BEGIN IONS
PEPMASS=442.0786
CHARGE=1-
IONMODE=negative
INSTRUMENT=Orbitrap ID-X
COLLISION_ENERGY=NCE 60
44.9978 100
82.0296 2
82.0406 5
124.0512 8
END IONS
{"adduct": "[M+HCOO]-", "candidate_formulas": "C18H15ClF3N3O2 (-0.2 ppm), C9H19F3N5O5PS (+1.9 ppm), C21H14ClF2N3O (+2.6 ppm), C10H21FNO12P (+4.7 ppm); 93 CHNOPSFCl formulas within 5 ppm", "formula": "C18H15ClF3N3O2", "fragments": "124.0512 C5H6N3O-; 82.0406 C3H4N3-", "class": "Benzenoids > Benzene and substituted derivatives > Diphenylethers", "smiles": "CC(O)(Cn1cncn1)c1ccc(Oc2ccc(Cl)cc2)cc1C(F)(F)F", "name": "Mefentrifluconazole"}
